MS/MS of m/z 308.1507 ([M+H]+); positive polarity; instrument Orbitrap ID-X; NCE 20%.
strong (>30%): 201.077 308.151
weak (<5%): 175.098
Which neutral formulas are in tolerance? C17H17N5O (+0.4 ppm), C9H18F5N5O (+0.9 ppm), C9H21N7O3S (+2.5 ppm), C12H17F4N5 (+4.6 ppm), C16H21NO5 (+4.7 ppm); 11 CHNOPSFCl formulas within 5 ppm. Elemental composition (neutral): C17H17N5O. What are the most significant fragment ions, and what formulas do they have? 201.077 C10H9N4O+, 175.098 C9H11N4+. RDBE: 12. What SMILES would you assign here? c1cc(-n2cc(C)nn2)ccc1NC(=O)Nc1ccccc1C. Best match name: DDX3-IN-1.
